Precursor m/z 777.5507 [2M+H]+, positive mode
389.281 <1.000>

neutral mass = 388.2726
formula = C23H36N2O3
fragments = 389.281 C23H37N2O3+
instrument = Bruker timsTOF Pro 2
collision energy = 20 eV
ccs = 282.7
